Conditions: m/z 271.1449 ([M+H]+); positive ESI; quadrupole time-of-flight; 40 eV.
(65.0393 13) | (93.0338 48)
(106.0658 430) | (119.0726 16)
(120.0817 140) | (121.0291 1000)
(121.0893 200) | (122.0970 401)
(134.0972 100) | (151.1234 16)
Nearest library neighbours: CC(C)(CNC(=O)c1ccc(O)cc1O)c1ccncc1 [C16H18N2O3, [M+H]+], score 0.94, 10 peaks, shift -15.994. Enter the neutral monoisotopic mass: 270.1368. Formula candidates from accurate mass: C11H21F3N2S (-0.5 ppm), C10H24Cl2N4 (-0.7 ppm), C16H18N2O2 (+2.9 ppm), C11H19ClN6 (+6.1 ppm), C9H15FN8O (+8.7 ppm); 19 CHNOPSFCl formulas within 10 ppm. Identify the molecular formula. C16H18N2O2. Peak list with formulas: 122.0970 C8H12N+, 121.0291 C7H5O2+, 106.0658 C7H8N+. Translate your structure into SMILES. CC(C)(CNC(=O)c1ccccc1O)c1ccncc1.
